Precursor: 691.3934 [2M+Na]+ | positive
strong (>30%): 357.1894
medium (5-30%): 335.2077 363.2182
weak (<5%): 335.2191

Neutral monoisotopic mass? 334.2005. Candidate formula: C17H26N4O3. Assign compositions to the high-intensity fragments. 357.1894 C17H26N4NaO3+. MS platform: Bruker timsTOF Pro 2. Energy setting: 20 eV.
